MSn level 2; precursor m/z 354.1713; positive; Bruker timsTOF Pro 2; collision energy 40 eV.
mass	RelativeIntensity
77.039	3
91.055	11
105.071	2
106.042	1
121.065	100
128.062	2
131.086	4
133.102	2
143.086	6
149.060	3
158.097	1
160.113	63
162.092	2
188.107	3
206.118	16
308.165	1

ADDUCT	[M+H]+
FORMULA	C21H23NO4
SMILES	COc1cccc(CC(=O)N2CCC(C(=O)O)(c3ccccc3)CC2)c1
